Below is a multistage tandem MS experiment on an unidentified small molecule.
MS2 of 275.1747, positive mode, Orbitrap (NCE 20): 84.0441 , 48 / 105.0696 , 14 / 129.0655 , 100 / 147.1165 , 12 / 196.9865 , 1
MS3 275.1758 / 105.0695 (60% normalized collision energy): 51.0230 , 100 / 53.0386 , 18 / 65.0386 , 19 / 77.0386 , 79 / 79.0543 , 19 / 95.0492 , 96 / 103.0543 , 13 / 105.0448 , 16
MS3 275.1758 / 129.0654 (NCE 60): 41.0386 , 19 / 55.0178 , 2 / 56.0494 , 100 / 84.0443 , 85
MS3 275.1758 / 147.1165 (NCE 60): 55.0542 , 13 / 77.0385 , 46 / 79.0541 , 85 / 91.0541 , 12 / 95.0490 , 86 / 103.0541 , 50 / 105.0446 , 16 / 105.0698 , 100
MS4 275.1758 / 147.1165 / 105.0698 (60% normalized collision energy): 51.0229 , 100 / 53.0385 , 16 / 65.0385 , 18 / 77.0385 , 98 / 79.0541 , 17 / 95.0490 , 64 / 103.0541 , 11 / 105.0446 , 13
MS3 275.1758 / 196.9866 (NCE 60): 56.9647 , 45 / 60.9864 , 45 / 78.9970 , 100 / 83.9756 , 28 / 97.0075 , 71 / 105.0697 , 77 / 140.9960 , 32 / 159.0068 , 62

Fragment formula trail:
C16H23N2O2+, minus C8H14N2O2 gives C8H9+
C16H23N2O2+, minus C11H14 gives C5H9N2O2+
C16H23N2O2+, minus C5H8N2O2 gives C11H15+, minus C3H6 gives C8H9+
1. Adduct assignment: [M+H]+
2. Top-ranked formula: C16H22N2O2
3. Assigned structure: Cc1ccccc1CC(C)(C)NC(=O)C1CCC(=O)N1
